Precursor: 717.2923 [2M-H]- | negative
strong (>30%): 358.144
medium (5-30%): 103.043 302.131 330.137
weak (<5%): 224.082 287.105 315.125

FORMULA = C19H17N7O
FRAGMENTS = 358.144 C19H16N7O-, 103.043 C7H5N-
SMILES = c1(C)c(C(=O)Nc2cccc(-c3nnn[nH]3)c2)c(C)nn1-c1ccccc1
INSTRUMENT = Bruker timsTOF Pro 2
COLLISION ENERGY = stepped 20/40/60 eV
CCS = 277.8
